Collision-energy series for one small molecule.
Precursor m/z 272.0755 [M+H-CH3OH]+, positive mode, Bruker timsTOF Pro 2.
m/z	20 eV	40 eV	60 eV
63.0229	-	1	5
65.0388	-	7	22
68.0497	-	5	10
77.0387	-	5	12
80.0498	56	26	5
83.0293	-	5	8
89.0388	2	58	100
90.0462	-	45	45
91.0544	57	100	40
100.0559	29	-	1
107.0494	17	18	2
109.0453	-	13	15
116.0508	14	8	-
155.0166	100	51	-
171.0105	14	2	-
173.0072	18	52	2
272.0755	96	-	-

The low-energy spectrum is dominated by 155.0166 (C7H7O2S+), the high-energy spectrum by 89.0388 (C7H5+).
Fragments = 171.0105 C7H7O3S+, 155.0166 C7H7O2S+, 116.0508 C5H7FNO+, 107.0494 C7H7O+, 100.0559 C5H7FN+, 91.0544 C7H7+, 90.0462 C7H6+, 89.0388 C7H5+
Formula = C13H18FNO4S
Smiles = COCc1cccc(S(=O)(=O)N2CC(F)CC2CO)c1
